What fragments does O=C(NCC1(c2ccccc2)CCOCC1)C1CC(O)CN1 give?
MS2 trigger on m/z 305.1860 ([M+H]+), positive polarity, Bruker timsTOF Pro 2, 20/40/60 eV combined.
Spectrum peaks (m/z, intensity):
above 30% of base peak: 86.0606 305.1864 | 5-30%: 68.0504 91.0547 129.0702 157.1016 192.1389 | below 5%: 128.0628 131.0857 142.0780 175.1125
Ion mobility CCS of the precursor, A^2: 173.4
